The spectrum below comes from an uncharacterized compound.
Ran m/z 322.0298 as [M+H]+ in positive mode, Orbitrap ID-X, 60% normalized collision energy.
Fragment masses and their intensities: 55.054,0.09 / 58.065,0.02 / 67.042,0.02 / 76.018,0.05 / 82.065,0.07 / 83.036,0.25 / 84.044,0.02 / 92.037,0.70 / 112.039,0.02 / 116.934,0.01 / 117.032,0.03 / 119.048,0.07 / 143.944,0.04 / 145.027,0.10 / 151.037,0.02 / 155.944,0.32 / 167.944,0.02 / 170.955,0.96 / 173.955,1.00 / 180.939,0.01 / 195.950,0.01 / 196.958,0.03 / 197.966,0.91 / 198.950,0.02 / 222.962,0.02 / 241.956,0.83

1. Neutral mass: 321.0225
2. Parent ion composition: C12H13BrN5O+
3. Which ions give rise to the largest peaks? 197.966 C6H5BrN3+, 92.037 C5H4N2+, 83.036 C4H5NO+
4. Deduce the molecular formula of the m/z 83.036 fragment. C4H5NO+
5. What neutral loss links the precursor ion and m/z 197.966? C6H8N2O
6. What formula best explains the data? C12H12BrN5O
7. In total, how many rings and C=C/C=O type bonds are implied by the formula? 9
8. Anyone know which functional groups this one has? amide, nitrile, pyridine, aryl bromide
9. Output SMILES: CCC(CC#N)NC(=O)c1nnc2ccc(Br)cn12
